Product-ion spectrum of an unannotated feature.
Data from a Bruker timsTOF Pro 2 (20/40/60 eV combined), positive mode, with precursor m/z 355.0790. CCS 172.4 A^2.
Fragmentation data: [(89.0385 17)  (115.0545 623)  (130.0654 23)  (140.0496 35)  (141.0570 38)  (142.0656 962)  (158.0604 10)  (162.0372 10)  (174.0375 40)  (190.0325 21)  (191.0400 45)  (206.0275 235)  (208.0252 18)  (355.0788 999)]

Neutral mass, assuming [M+H]+: 355.0790 - 1.0073 = 354.0717 Da.
Formula: C15H18N2O4S2, +2.6 ppm, RDBE 8 (one of 136 candidates at 10 ppm).
Working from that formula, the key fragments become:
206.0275 C10H8NO2S+, loss of C5H11NO2S
142.0656 C10H8N+, loss of C5H11NO4S2
140.0496 C10H6N+, loss of C5H13NO4S2
Give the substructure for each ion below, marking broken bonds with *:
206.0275 *S(=O)(=O)c1cccc2cc(C)cnc12
142.0656 *c1cccc2cc(C)cnc12
140.0496 *c1cccc2cc(C)cnc12
The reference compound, Cc1cnc2c(S(=O)(=O)NCC3CCS(=O)(=O)C3)cccc2c1, has the formula C15H18N2O4S2.
